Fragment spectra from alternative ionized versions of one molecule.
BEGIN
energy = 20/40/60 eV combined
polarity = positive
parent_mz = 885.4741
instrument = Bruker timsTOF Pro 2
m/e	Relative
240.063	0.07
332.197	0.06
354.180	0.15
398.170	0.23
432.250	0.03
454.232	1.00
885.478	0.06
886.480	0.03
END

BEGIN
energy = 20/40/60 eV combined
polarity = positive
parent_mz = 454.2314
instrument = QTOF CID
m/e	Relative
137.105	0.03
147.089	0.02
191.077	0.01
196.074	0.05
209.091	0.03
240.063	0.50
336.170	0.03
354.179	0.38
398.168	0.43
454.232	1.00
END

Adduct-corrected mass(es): 431.2424 from 885.4741 as [2M+Na]+, 431.2422 from 454.2314 as [M+Na]+.
Empirical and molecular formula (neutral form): C23H33N3O5. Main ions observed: from the [M+Na]+ precursor, 398.168 C19H25N3NaO5+; 354.179 C18H25N3NaO3+; 240.063 C12H11NNaO3+; 196.074 C11H11NNaO+; 137.105 C6H14N2Na+. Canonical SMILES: CC(C)(C)OC(=O)N1CCCCC1CNC(=O)C(=O)N1CCc2ccccc2C1CO.
